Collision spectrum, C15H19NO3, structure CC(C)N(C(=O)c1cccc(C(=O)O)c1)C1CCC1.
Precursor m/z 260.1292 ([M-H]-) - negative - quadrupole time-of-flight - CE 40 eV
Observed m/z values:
x <- c(121.0306, 145.0530, 162.0907, 188.1075, 216.1389)
rel_int <- c(2, 100, 6, 23, 100)
assignment <- c("C7H5O2-", "C9H7NO-", "C10H12NO-", "C12H14NO-", "C14H18NO-")
Collision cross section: 179.9
